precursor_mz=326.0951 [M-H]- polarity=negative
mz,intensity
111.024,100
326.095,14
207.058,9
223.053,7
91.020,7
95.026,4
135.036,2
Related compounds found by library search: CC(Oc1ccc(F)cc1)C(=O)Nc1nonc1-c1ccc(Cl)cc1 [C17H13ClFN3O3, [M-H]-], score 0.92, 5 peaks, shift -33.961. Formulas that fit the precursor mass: C17H14FN3O3 (+1.4 ppm), C11H20Cl2FN5O (-1.6 ppm), C11H15FN7O2P (+4.6 ppm), C9H18F5N3O2S (-4.9 ppm); 58 CHNOPSFCl formulas within 10 ppm. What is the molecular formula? C17H14FN3O3. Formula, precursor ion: C17H13FN3O3-. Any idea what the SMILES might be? CC(Oc1ccc(F)cc1)C(=O)Nc1nonc1-c1ccccc1. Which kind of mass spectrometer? Bruker timsTOF Pro 2. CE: 20/40/60 eV combined. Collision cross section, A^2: 172.1.
